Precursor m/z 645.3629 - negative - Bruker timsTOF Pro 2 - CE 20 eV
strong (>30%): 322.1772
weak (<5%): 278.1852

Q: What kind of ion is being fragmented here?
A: [2M-H]-
Q: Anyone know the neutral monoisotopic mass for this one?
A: 323.1845
Q: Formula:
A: C16H25N3O4
Q: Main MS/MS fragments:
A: 322.1772 C16H24N3O4-
